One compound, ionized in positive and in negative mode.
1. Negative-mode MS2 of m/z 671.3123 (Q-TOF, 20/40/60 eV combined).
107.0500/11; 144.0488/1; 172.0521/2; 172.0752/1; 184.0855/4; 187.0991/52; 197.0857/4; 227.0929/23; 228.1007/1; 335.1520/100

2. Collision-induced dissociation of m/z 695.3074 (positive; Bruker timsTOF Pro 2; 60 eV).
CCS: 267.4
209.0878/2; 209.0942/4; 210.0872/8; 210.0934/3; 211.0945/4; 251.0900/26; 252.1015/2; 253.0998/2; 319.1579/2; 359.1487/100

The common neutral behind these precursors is 336.1598 from 671.3123 as [2M-H]-, 336.1591 from 695.3074 as [2M+Na]+.
Top-ranked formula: C19H20N4O2
Annotated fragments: from the [2M+Na]+ precursor, 359.1487 C19H20N4NaO2+, 251.0900 C12H12N4NaO+
Translate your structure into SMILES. n1[nH]c(-c2ccccc2NC(=O)COc2ccc(C)cc2)nc1CC
